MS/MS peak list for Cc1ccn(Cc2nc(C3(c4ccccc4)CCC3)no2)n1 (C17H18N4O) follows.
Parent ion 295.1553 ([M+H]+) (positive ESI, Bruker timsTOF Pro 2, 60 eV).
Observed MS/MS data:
[77.0395, 31] [C6H5+],[91.0551, 100] [C7H7+],[95.0612, 11] [C5H7N2+],[103.0550, 79] [C8H7+],[115.0552, 21] [C9H7+],[116.0628, 23] [C9H8+],[128.0607, 15],[129.0703, 8] [C10H9+]
